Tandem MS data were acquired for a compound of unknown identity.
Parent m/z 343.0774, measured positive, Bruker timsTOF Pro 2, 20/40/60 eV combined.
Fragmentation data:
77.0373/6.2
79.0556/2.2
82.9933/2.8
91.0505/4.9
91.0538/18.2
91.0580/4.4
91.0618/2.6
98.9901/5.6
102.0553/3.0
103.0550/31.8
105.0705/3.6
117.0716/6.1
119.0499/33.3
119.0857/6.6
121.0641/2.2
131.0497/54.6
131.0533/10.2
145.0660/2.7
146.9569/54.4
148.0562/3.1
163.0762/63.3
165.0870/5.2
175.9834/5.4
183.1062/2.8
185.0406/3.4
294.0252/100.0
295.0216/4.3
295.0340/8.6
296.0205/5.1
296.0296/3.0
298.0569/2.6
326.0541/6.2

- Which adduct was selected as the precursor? [M+NH4]+
- Ion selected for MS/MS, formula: C14H19N2O4S2+
- Fragment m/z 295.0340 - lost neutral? CH6NO
- Any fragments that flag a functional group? 91.0538 = benzyl/tropylium, 77.0373 = phenyl
- What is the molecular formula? C14H15NO4S2
- Substructures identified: ester, methoxy, sulfonamide, benzene ring, thiophene
- What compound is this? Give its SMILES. c1(CCNS(=O)(=O)c2cccs2)ccc(C(=O)OC)cc1
